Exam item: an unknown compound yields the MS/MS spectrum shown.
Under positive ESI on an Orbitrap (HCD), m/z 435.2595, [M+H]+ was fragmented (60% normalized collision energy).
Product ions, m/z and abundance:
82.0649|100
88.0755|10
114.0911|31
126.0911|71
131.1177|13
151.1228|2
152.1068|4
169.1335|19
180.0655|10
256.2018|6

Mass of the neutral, [M+H]+ basis: 435.2595 - 1.0073 = 434.2522 Da
formula_candidates=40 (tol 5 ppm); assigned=C22H34N4O5; error=-1.6 ppm; rdbe=8
Fragment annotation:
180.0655 C9H10NO3+, loss of C13H25N3O2
169.1335 C9H17N2O+, loss of C13H18N2O4
131.1177 C6H15N2O+, loss of C16H20N2O4
126.0911 C7H12NO+, loss of C15H23N3O4
114.0911 C6H12NO+, loss of C16H23N3O4
88.0755 C4H10NO+, loss of C18H25N3O4
82.0649 C5H8N+, loss of C17H27N3O5
The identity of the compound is COC(=O)c1c(C)[nH]c(C(=O)N2CCC(CC(=O)NCCN3CCOCC3)CC2)c1C, formula C22H34N4O5.
